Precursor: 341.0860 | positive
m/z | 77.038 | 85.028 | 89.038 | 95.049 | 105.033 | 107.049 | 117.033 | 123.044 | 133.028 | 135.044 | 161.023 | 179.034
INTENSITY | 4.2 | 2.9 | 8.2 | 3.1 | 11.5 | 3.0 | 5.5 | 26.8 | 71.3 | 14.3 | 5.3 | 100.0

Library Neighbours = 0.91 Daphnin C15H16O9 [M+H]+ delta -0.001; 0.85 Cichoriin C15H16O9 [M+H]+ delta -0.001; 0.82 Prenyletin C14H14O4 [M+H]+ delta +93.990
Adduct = [M+H]+
Candidate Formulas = C13H19Cl2F5 (+1.0 ppm), C15H16O9 (-2.1 ppm), C13H16ClF3N2O3 (-4.2 ppm); 49 CHNOPSFCl formulas within 5 ppm
Formula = C15H16O9
Fragments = 179.034 C9H7O4+; 135.044 C8H7O2+; 133.028 C8H5O2+
Np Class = Shikimates and Phenylpropanoids; Coumarins; Simple coumarins
Name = Daphnetin-8-glucoside
Smiles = O=c1ccc2ccc(O)c(OC3OC(CO)C(O)C(O)C3O)c2o1
Main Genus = Daphne
Instrument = Orbitrap ID-X
Collision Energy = NCE 60
